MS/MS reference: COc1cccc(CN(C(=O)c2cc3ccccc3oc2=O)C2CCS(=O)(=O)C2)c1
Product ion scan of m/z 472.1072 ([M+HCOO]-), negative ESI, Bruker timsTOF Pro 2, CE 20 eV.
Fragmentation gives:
147.0451 10
216.0680 4
266.1184 5
310.1082 79
322.0761 10
426.1018 6
428.1175 100
CCS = 204.8
